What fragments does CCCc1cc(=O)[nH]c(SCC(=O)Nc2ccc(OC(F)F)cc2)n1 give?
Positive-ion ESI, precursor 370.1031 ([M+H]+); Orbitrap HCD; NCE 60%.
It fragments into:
55.018 / 28, 82.029 / 659, 124.076 / 1000 C7H10NO+, 154.032 / 37 C7H8NOS+
183.059 / 219 C8H11N2OS+, 211.054 / 25 C9H11N2O2S+
